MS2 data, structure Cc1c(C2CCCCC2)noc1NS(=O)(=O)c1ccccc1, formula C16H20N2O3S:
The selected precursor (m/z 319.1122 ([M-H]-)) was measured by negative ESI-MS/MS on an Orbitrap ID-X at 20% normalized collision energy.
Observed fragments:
MZ,RA (%)
141.0010,5
156.0119,12
292.1007,2
319.1115,100
